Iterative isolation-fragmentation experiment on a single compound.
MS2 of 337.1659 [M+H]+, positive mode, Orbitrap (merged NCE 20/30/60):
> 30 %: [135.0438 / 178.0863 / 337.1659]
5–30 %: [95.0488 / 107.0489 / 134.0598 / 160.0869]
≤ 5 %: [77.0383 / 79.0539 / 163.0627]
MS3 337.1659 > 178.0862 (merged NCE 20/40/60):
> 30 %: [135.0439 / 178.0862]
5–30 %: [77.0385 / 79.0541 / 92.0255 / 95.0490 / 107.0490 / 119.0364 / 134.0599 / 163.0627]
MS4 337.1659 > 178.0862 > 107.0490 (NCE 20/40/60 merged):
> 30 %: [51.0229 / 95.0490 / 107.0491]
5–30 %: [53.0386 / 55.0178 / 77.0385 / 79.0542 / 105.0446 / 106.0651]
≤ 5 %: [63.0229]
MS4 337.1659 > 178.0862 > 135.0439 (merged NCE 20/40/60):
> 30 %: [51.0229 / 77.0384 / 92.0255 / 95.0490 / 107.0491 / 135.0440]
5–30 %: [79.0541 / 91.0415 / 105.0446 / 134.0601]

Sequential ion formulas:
C19H21N4O2+ -(C9H9N3)-> C10H12NO2+ -(C3H5NO)-> C7H7O+
C19H21N4O2+ -(C9H9N3)-> C10H12NO2+ -(C2H5N)-> C8H7O2+
Q: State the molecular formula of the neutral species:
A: C19H20N4O2
Q: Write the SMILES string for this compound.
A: COc1ccccc1C(=O)NCCn1nc(-c2cccnc2)cc1C
